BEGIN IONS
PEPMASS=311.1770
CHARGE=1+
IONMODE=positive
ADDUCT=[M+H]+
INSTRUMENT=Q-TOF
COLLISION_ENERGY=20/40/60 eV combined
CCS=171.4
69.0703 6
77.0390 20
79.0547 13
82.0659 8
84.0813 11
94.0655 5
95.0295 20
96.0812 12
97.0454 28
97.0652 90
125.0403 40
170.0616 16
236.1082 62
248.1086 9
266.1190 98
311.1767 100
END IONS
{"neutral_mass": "310.1693", "precursor_ion": "C16H24FN2O3+", "fragments": "266.1190 C14H17FNO3+; 236.1082 C13H15FNO2+; 125.0403 C7H6FO+; 97.0652 C6H9O+; 97.0454 C6H6F+", "neutral_losses": "C2H7N (dimethylamine or ethylamine) to 266.1190", "diagnostic_ions": "77.0390 = phenyl", "formula": "C16H23FN2O3", "rdbe": "6", "groups": "amide, tertiary amine, benzene ring, aryl fluoride", "smiles": "CN(C)C1(CNC(=O)COc2ccccc2F)CCOCC1"}
